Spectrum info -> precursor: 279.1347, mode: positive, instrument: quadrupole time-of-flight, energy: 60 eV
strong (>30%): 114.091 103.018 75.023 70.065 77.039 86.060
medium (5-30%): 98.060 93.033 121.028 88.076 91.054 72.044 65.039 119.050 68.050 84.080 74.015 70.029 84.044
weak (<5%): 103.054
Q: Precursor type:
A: [M+H]+
Q: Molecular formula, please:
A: C14H18N2O4
Q: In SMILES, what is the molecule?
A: CC(Oc1ccc(C(N)=O)cc1)C(=O)N1CCOCC1
